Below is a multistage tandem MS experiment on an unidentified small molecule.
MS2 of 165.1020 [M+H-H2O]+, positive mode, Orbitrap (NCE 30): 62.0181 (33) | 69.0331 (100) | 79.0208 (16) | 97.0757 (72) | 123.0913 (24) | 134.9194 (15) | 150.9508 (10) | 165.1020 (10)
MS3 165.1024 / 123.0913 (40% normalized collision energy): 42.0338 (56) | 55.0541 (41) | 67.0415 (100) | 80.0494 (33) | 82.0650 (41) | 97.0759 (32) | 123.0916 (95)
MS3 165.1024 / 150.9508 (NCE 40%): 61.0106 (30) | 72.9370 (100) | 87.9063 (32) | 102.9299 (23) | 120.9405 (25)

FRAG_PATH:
C9H13N2O+, minus C2H2O gives C7H11N2+
Question: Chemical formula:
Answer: C9H14N2O2
Question: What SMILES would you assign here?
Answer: Cc1cc(C)n(C(C)CC(=O)O)n1
